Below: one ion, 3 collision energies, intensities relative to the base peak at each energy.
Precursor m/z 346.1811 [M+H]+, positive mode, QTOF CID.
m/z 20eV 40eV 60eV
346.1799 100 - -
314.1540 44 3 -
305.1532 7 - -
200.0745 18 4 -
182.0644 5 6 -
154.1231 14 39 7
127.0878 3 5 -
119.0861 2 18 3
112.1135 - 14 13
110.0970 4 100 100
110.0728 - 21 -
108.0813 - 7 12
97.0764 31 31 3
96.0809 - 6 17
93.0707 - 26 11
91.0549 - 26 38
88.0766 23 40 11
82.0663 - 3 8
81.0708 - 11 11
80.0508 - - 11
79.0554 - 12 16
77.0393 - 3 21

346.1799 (C15H28N3O4S+) dominates at low energy and 110.0970 (C7H12N+) at high energy.
{"fragments": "314.1540 C14H24N3O3S+; 200.0745 C9H14NO2S+; 154.1231 C9H16NO+; 119.0861 C9H11+; 112.1135 C7H14N+; 110.0970 C7H12N+; 108.0813 C7H10N+; 97.0764 C5H9N2+", "formula": "C15H27N3O4S", "smiles": "C(CN(CCC#N)S(=O)(=O)N1CCCC2(CCOCC2)C1)OC"}
